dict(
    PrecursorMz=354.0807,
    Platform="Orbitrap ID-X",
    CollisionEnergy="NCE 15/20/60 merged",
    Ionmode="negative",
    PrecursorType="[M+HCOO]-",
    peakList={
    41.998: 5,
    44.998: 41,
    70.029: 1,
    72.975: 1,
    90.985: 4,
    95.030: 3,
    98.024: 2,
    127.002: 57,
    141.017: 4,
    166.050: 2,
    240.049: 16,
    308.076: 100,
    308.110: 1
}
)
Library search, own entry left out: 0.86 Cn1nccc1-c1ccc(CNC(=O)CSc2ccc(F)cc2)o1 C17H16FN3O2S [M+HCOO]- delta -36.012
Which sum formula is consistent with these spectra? C15H16FNO3S
Candidate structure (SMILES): CC(O)(CNC(=O)CSc1ccc(F)cc1)c1ccco1
